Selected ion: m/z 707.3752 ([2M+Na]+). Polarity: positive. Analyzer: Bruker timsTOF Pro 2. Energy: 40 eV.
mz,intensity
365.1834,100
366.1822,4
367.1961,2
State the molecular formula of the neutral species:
C20H26N2O3
Peak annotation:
365.1834 C20H26N2NaO3+
